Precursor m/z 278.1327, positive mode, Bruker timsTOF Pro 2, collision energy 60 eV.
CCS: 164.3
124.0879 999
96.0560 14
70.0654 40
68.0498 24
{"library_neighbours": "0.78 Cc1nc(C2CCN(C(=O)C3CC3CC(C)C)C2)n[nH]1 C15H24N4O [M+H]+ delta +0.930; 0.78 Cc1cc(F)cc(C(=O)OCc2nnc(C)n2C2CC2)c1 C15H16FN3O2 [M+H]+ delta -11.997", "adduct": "[M+H]+", "candidate_formulas": "C14H19N3OS (+1.9 ppm), C13H21ClFNO2 (+3.4 ppm), C11H17F2N3O3 (+5.9 ppm), C7H16FN9S (+7.5 ppm); 21 CHNOPSFCl formulas within 10 ppm", "formula": "C14H19N3OS", "fragments": "124.0879 C6H10N3+", "smiles": "CCSc1ccccc1OCc1nnc(CC)n1C"}
